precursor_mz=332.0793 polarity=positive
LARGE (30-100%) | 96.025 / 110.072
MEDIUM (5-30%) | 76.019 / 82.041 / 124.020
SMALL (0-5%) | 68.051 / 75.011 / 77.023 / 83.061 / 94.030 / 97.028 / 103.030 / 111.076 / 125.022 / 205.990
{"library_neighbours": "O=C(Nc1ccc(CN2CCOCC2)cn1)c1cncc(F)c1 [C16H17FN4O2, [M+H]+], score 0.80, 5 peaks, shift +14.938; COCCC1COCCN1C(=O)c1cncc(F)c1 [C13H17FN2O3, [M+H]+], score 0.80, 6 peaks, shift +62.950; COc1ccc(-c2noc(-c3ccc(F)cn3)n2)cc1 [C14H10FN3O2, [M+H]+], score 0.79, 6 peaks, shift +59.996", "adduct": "[M+H]+", "candidate_formulas": "C7H15F5N3O4P (0.0 ppm), C12H12F3N5OS (+1.7 ppm), C14H19ClNO4P (-6.0 ppm); 73 CHNOPSFCl formulas within 10 ppm", "formula": "C12H12F3N5OS", "name": "N-[3-(1H-1,2,4-triazol-3-yl)propyl]-2-[(trifluoromethyl)sulfanyl]pyridine-3-carboxamide", "smiles": "c1(C(=O)NCCCc2nc[nH]n2)cccnc1SC(F)(F)F", "instrument": "Bruker timsTOF Pro 2", "collision_energy": "60 eV", "ccs": "169.7"}
